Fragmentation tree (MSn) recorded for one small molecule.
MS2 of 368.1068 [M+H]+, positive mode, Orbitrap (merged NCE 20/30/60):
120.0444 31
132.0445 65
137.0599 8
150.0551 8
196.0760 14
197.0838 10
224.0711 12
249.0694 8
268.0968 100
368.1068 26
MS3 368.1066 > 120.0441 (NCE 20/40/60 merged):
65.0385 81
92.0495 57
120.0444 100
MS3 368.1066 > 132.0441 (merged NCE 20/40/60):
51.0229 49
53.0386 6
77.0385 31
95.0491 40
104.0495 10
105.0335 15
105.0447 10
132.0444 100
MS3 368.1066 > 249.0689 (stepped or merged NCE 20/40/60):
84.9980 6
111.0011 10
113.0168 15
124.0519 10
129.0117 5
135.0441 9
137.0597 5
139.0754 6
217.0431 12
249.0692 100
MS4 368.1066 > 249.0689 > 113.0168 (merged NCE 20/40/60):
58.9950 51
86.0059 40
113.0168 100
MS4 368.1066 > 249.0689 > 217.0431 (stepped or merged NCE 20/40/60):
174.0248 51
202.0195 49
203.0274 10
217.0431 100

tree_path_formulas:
C19H18N3O3S+ -(C12H12N2O2S)-> C7H6NO+
C19H18N3O3S+ -(C11H12N2O2S)-> C8H6NO+
Formula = C19H17N3O3S
Smiles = COc1cccc(C=Nc2ccccc2C(=O)Nc2nccs2)c1OC
